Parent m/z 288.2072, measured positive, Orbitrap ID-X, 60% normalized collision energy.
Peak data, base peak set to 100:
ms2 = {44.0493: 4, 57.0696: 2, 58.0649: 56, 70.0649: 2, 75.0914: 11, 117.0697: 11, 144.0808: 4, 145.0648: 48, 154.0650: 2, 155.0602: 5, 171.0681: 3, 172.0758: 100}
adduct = [M+H]+
formula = C17H25N3O
class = Pyrroles / Substituted pyrroles
smiles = CC(C)Oc1ccc(-c2c[nH]cc2CN(C)CCN)cc1
